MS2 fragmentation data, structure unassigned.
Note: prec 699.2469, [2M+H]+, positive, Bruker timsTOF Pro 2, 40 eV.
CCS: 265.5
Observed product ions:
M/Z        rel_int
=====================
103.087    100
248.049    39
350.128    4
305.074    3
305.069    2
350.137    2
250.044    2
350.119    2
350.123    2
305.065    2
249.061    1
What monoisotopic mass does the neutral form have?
349.1209
Composition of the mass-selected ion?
C30H39N10O6S2+
Exercise: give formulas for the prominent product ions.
248.049 C11H10N3O2S+; 103.087 C4H11N2O+
Formula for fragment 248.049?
C11H10N3O2S+
Formula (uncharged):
C15H19N5O3S
Structural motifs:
amide; methoxy; urea; benzene ring
Identified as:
N-ethyl-2-[({5-[(3-methoxyphenyl)methyl]-1,3,4-thiadiazol-2-yl}carbamoyl)amino]acetamide
What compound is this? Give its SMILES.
CCNC(=O)CNC(=O)Nc1nnc(Cc2cccc(OC)c2)s1
